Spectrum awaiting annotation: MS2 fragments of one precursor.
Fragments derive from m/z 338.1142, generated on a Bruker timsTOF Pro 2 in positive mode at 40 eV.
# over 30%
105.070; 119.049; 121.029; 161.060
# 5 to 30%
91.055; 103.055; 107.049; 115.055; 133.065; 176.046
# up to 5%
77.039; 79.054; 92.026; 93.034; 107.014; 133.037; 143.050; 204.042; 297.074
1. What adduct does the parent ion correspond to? [M+H]+
2. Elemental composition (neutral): C18H15N3O4
3. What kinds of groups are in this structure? amide, benzene ring
4. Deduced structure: C=CCOc1ccc(C(=O)Nc2ccc(-c3noc(=O)[nH]3)cc2)cc1
